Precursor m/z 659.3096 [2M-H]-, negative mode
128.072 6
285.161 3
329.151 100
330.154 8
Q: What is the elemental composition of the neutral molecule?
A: C18H22N2O4
Q: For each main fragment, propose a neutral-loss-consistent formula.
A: 329.151 C18H21N2O4-, 128.072 C6H10NO2-
Q: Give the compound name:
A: 3-methyl-1-[3-(2-oxo-1,2,3,4-tetrahydroquinolin-3-yl)propanoyl]pyrrolidine-3-carboxylic acid
Q: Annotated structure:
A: CC1(C(=O)O)CCN(C(=O)CCC2Cc3ccccc3NC2=O)C1
Q: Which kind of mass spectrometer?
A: Bruker timsTOF Pro 2
Q: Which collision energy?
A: 40 eV
Q: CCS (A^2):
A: 239.9
